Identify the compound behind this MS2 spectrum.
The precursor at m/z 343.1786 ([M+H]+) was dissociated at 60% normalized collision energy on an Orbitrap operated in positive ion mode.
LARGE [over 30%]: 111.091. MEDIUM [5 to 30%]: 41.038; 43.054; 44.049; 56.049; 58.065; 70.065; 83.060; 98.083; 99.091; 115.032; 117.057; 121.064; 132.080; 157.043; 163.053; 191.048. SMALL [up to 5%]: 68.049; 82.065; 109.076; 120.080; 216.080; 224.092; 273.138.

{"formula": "C15H26N4O3S", "smiles": "CCn1cc(S(=O)(=O)N2CCCN(C(=O)C(C)C)CC2)nc1C"}
